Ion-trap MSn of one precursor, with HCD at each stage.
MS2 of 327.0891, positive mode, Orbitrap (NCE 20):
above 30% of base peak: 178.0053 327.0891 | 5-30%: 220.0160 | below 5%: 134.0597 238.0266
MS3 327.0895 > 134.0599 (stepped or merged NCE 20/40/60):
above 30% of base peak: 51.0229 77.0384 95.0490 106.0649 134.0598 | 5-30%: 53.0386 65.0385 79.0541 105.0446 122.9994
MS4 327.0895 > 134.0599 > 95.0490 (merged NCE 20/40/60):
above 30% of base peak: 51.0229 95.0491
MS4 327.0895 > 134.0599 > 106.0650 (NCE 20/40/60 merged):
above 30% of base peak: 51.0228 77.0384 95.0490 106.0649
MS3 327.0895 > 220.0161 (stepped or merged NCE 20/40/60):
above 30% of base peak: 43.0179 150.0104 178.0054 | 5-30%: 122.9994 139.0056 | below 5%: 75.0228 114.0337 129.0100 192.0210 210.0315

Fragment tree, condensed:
C18H16ClN2O2+ -(C10H8ClNO)-> C8H8NO+ -(C2HN)-> C6H7O+
C18H16ClN2O2+ -(C10H8ClNO)-> C8H8NO+ -(CO)-> C7H8N+
C18H16ClN2O2+ -(C7H9N)-> C11H7ClNO2+
adduct: [M+H]+
formula: C18H15ClN2O2
smiles: Cc1onc(-c2ccccc2Cl)c1C(=O)N(C)c1ccccc1
